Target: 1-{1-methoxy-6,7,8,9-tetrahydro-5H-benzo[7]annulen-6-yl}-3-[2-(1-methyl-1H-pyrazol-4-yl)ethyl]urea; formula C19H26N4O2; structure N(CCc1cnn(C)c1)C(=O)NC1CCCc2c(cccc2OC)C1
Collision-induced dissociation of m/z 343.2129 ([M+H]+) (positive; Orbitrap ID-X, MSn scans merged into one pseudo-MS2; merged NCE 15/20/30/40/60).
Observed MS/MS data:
42.0339 115 C2H4N+
67.0416 65 C4H5N+
68.0494 76 C4H6N+
91.0541 106 C7H7+
103.0541 107 C8H7+
109.0759 999 C6H9N2+
117.0698 78 C9H9+
121.0646 88 C8H9O+
126.1024 512 C6H12N3+
131.0491 95 C9H7O+
145.0646 98 C10H9O+
146.0724 117 C10H10O+
160.0881 148
175.1117 958 C12H15O+
192.1383 103 C12H18NO+
343.2131 192 C19H27N4O2+
